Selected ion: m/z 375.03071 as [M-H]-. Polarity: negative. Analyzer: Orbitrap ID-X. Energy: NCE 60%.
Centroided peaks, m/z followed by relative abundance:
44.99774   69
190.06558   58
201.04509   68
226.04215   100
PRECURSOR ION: C18H13Cl2N2O3-
FRAGMENTS: 44.99774 CHO2-
FORMULA: C18H14Cl2N2O3
CLASS: Benzene and substituted derivatives / Benzoic acids and derivatives
SMILES: Cc1noc(C)c1-c1cc(Cl)c(Nc2ccccc2C(=O)O)c(Cl)c1
NAME: FB23
